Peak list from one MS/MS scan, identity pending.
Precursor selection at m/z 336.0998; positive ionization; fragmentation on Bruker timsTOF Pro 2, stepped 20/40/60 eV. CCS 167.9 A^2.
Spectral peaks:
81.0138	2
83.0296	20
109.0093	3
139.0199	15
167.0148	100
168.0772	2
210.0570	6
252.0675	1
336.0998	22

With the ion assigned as [M+H]+, the free molecule has mass 336.0998 - 1.0073 = 335.0925.
formula_candidates=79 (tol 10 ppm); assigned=C15H14FN3O5; error=+2.3 ppm; rdbe=10
Fragments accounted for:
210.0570 C10H9FNO3+, loss of C5H6N2O2
167.0148 C8H4FO3+, loss of C7H11N3O2
139.0199 C7H4FO2+, loss of C8H11N3O3
109.0093 C6H2FO+, loss of C9H13N3O4
83.0296 C5H4F+, loss of C10H11N3O5
It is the C15H14FN3O5 compound drawn as Cc1nnc(C2CN(C(=O)c3c(F)ccc4c3OCO4)CCO2)o1.
